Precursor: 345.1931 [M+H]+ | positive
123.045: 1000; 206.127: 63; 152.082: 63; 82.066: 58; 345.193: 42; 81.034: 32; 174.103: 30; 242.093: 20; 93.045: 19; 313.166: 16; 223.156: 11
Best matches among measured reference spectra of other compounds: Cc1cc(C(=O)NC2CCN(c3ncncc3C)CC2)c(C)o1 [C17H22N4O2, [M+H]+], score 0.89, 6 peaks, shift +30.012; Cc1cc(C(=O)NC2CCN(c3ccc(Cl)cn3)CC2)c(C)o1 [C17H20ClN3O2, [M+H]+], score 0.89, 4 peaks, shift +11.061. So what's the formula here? C18H24N4O3. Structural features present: amide, methoxy, piperidine, furan, pyrimidine. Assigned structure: C1CN(c2ccnc(COC)n2)CCC1NC(=O)c1cc(C)oc1C. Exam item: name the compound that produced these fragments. N-{1-[2-(methoxymethyl)pyrimidin-4-yl]piperidin-4-yl}-2,5-dimethylfuran-3-carboxamide. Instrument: Bruker timsTOF Pro 2. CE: 40 eV. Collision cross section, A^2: 193.0.
